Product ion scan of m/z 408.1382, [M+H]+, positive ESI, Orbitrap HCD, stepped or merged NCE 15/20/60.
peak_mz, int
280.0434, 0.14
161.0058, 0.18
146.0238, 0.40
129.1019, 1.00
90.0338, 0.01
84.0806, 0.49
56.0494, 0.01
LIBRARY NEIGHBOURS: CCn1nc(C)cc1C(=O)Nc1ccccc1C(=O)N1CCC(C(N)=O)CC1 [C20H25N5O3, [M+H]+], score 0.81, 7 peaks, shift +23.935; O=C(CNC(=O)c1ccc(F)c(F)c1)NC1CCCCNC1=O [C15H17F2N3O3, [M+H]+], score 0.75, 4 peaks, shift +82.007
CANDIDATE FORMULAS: C15H27ClN5O2PS (-0.6 ppm), C22H21N3O3S (+1.4 ppm), C14H25N5O5S2 (+3.0 ppm), C18H21N3O8 (-4.8 ppm); 80 CHNOPSFCl formulas within 5 ppm
FORMULA: C22H21N3O3S
PRECURSOR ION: C22H22N3O3S+
RDBE: 14
CLASS: Benzothiophenes / 1-benzothiophenes
NAME: ANA-12
SMILES: O=C(Nc1ccccc1C(=O)NC1CCCCNC1=O)c1cc2ccccc2s1
